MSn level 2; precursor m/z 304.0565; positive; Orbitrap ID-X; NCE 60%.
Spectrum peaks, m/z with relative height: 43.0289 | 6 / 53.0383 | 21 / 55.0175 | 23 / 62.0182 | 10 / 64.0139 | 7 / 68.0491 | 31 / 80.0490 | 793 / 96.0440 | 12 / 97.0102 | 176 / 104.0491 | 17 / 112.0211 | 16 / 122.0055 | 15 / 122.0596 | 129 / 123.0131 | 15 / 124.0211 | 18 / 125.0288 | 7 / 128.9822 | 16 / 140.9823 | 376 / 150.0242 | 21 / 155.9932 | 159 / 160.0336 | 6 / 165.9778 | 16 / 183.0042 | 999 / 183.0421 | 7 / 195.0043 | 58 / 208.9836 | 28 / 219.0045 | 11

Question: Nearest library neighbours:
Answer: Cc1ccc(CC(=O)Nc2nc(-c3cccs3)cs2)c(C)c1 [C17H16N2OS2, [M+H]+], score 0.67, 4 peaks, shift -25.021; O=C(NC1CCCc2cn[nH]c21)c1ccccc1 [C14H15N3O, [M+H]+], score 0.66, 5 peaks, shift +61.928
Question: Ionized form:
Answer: [M+H]+
Question: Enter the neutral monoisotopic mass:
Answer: 303.0500
Question: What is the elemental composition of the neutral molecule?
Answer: C14H13N3OS2
Question: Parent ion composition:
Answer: C14H14N3OS2+
Question: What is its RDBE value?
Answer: 10
Question: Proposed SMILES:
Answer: O=C(CCn1cccc1)Nc1nc(-c2cccs2)cs1
